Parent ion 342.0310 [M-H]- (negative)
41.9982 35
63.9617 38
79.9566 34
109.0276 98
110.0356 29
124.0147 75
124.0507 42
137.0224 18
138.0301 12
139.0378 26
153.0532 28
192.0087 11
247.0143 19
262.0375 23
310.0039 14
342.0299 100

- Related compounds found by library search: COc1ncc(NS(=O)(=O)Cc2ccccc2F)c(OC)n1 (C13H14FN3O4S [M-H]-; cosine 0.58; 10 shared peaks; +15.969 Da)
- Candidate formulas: C8H14ClF4N3O3S (+0.7 ppm), C9H4F3N9O3 (-1.9 ppm), C13H14ClN3O4S (-3.1 ppm); 56 CHNOPSFCl formulas within 5 ppm
- what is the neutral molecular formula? C13H14ClN3O4S
- What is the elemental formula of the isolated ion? C13H13ClN3O4S-
- What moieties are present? methoxy, sulfonamide, benzene ring, pyrimidine, aryl chloride
- Structure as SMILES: COc1ncc(NS(=O)(=O)Cc2cccc(Cl)c2)c(OC)n1
- MS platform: Orbitrap ID-X, MSn scans merged into one pseudo-MS2
- Which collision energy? NCE 20/30/40/60 merged
